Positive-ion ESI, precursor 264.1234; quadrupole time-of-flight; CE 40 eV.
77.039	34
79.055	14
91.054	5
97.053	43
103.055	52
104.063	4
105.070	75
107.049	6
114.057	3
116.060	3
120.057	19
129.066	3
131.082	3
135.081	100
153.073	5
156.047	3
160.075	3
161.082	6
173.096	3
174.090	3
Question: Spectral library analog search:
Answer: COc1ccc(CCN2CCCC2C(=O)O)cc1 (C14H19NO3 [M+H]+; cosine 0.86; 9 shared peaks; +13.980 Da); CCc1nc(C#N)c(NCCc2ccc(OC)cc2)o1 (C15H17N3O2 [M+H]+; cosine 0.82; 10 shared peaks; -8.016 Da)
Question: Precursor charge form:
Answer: [M+H]+
Question: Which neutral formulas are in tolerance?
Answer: C14H17NO4 (+1.4 ppm), C11H18FNO5 (-3.0 ppm), C7H14F5N5 (-3.1 ppm), C8H18N5O3P (+5.3 ppm), C12H14FN5O (-8.0 ppm); 14 CHNOPSFCl formulas within 10 ppm
Question: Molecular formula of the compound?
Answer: C14H17NO4
Question: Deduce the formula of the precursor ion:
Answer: C14H18NO4+
Question: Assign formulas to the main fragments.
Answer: 135.081 C9H11O+, 105.070 C8H9+, 103.055 C8H7+, 97.053 C5H7NO+, 77.039 C6H5+
Question: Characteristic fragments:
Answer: 91.054 = benzyl/tropylium, 77.039 = phenyl
Question: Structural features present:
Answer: carboxylic acid, amide, benzene ring
Question: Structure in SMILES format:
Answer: CCc1ccccc1OCC(=O)NC1(C(=O)O)CC1
Question: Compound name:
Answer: 1-[2-(2-ethylphenoxy)acetamido]cyclopropane-1-carboxylic acid
